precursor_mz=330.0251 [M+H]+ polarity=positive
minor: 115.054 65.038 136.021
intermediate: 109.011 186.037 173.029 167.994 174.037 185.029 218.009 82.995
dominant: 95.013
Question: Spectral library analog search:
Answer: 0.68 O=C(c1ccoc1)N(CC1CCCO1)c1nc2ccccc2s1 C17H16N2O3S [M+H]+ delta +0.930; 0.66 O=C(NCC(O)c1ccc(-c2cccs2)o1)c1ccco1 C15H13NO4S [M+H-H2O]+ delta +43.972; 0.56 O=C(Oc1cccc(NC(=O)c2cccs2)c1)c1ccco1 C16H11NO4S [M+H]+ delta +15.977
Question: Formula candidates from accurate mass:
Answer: C12H7F3N3O3P (+0.3 ppm), C16H11NO3S2 (-0.6 ppm), C8H13ClFN5O2S2 (-1.5 ppm), C13H12FNO4S2 (-4.1 ppm), C9H9F2NO10 (-4.9 ppm); 45 CHNOPSFCl formulas within 5 ppm
Question: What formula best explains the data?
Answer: C16H11NO3S2
Question: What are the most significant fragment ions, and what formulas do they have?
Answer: 218.009 C11H8NS2+; 167.994 C7H6NS2+; 95.013 C5H3O2+
Question: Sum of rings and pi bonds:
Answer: 12
Question: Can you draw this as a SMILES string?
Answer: O=C(OCC#CCSc1nc2ccccc2s1)c1ccco1
Question: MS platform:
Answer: Orbitrap ID-X
Question: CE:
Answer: 60% (normalized)
